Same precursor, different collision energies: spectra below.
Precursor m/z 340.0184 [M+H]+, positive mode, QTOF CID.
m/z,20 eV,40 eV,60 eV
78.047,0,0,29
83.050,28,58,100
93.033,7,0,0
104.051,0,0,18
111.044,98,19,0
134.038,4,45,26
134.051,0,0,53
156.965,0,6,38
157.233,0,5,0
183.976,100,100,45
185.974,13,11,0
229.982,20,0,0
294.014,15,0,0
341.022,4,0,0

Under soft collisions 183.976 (C7H7BrN+) leads; under hard collisions 83.050 (C5H7O+) leads.
Identify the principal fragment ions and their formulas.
294.014 C13H13BrNO2+; 229.982 C8H9BrNO2+; 183.976 C7H7BrN+; 156.965 C6H6Br+; 134.038 C8H6O2+; 111.044 C6H7O2+; 104.051 C7H6N+; 83.050 C5H7O+
Proposed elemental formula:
C14H14BrNO4
Resolved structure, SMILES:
O=C(O)C(NC(=O)C1C2COCC21)c1ccccc1Br
Annotated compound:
2-(2-bromophenyl)-2-{[(1R,5S,6R)-3-oxabicyclo[3.1.0]hexan-6-yl]formamido}acetic acid
